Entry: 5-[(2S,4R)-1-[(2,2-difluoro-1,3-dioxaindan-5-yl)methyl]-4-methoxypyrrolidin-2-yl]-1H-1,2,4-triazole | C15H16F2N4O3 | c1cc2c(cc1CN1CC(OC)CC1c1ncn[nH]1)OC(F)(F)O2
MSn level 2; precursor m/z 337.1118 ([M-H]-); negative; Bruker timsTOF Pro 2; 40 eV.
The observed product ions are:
tall: m/z 81.0329,118.0421,120.0567
medium: m/z 82.0285,133.0521,158.0612,167.0953,239.0926
